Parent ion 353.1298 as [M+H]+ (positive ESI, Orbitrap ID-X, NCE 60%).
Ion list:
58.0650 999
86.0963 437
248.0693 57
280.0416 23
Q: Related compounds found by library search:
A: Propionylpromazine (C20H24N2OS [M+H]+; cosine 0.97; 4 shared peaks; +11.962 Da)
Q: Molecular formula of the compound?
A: C18H19F3N2S
Q: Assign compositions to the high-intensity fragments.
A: 248.0693 C14H9F3N+; 86.0963 C5H12N+; 58.0650 C3H8N+
Q: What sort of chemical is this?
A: Organoheterocyclic compounds > Benzothiazines > Phenothiazines
Q: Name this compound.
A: triflupromazine
Q: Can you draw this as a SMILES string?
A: CN(C)CCCN1c2ccccc2Sc2ccc(C(F)(F)F)cc21
